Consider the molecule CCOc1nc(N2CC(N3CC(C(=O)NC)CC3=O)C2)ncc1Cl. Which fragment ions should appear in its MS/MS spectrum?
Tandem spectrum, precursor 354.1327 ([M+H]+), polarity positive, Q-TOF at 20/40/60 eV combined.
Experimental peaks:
[114.055, 45] [C5H8NO2+]
[115.990, 52]
[120.056, 41] [C6H6N3+]
[126.055, 88] [C6H8NO2+]
[128.985, 195] [C4H2ClN2O+]
[142.006, 152] [C6H5ClNO+]
[158.012, 327] [C5H5ClN3O+]
[184.028, 949] [C7H7ClN3O+]
[213.054, 128]
[308.092, 49] [C13H15ClN5O2+]
[326.102, 701] [C13H17ClN5O3+]
[354.133, 1000] [C15H21ClN5O3+]
